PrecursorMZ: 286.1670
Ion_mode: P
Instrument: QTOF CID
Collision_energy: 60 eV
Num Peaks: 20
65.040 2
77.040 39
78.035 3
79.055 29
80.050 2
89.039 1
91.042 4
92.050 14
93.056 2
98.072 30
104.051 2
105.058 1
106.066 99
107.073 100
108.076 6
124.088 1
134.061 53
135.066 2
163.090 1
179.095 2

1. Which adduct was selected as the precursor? [M+H]+
2. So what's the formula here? C15H19N5O
3. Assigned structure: Cc1ccc(CC(=O)N2CC(n3nc(C)nc3C)C2)cn1
